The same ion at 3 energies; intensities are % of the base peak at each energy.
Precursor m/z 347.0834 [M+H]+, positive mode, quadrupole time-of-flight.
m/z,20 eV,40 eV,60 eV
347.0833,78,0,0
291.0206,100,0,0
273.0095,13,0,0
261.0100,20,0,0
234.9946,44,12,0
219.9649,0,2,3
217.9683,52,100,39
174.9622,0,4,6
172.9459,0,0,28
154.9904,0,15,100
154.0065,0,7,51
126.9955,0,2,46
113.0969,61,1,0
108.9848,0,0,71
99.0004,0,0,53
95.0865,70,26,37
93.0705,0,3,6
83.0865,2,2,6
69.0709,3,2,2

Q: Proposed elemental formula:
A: C14H19ClN2O4S
Q: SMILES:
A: CC1(C)CC(NC(=O)c2ccc(S(N)(=O)=O)c(Cl)c2)CCO1
